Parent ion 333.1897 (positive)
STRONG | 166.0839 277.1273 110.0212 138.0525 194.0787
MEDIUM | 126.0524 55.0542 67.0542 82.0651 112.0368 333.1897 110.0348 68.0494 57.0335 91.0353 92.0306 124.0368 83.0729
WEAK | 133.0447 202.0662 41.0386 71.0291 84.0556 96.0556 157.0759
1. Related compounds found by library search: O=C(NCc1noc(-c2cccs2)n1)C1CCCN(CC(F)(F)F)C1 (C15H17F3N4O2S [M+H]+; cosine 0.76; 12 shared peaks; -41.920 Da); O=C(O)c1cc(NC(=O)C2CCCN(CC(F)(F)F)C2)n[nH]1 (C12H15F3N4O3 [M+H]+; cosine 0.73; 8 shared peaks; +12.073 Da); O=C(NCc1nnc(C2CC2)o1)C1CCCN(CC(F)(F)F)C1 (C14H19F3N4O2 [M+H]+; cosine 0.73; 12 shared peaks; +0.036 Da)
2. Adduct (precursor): [M+H]+
3. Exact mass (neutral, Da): 332.1824
4. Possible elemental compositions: C15H23F3N4O (+0.1 ppm), C17H27ClF2N2 (-2.0 ppm), C16H28O7 (-3.3 ppm), C12H24F4N4O2 (-3.4 ppm), C13H28F3N2O2P (-4.9 ppm); 17 CHNOPSFCl formulas within 5 ppm
5. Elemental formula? C15H23F3N4O
6. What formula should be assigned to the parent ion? C15H24F3N4O+
7. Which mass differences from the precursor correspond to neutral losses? C4H8 (butene) to 277.1273
8. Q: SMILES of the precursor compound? CC(C)(C)n1cc(NC(=O)C2CCCN(CC(F)(F)F)C2)cn1
9. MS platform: Orbitrap ID-X, MSn scans merged into one pseudo-MS2
10. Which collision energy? NCE 20/30/40/60 merged
